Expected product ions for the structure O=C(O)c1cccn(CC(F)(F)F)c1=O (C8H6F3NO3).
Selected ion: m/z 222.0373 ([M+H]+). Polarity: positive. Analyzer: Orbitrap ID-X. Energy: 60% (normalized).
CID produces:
65.026,15 C4H3N+
67.018,14
78.034,10 C5H4N+
93.021,13 C5H3NO+
96.044,23 C5H6NO+
98.040,11
101.020,34
110.021,31
114.035,63
126.035,39
128.030,29 C6H4F2N+
148.037,21 C6H5F3N+
156.025,37 C7H4F2NO+
176.032,100 C7H5F3NO+
202.031,11 C8H6F2NO3+
222.037,72 C8H7F3NO3+
